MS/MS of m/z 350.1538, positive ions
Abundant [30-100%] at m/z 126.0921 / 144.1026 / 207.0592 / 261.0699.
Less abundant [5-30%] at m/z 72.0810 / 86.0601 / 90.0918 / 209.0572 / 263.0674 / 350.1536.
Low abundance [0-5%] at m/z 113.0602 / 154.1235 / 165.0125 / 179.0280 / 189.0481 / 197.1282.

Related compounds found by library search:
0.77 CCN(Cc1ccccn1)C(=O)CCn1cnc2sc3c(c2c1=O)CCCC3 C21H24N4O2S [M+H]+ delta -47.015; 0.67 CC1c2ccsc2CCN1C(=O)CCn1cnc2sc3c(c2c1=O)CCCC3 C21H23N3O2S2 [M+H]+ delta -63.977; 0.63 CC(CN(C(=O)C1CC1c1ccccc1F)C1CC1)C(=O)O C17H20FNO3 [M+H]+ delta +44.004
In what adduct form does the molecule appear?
[M+H]+
Formulas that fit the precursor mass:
C15H17F2N7O (+0.7 ppm), C17H23N3O3S (+1.5 ppm), C11H25F2N3O5S (-5.1 ppm), C15H22F3N3OS (+8.5 ppm); 61 CHNOPSFCl formulas within 10 ppm
What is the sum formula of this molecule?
C17H23N3O3S
Sum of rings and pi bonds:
8
Putative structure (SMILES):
CC(CO)N(C)C(=O)CCn1cnc2sc3c(c2c1=O)CCCC3
Instrument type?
Bruker timsTOF Pro 2
Energy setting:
20/40/60 eV combined
Collision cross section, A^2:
185.6
